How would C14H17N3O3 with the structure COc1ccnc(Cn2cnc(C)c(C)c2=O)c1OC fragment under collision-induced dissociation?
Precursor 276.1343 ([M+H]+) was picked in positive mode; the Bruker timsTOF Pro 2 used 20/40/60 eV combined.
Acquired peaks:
strong (>30%): 92.050 [C6H6N+] 152.071 [C8H10NO2+] 276.135 [C14H18N3O3+]
medium (5-30%): 65.039 122.061 [C7H8NO+]
weak (<5%): 137.047 [C7H7NO2+]
